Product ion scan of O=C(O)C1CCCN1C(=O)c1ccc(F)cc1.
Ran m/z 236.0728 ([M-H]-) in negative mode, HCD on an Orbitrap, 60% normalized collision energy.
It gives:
40.019: 13 "C2H2N-"
41.998: 6 "CNO-"
95.030: 100 "C6H4F-"
96.045: 12 "C5H6NO-"
103.019: 27 "C7H3O-"
123.025: 12 "C7H4FO-"
137.041: 6 "C8H6FO-"
162.036: 50 "C9H5FNO-"
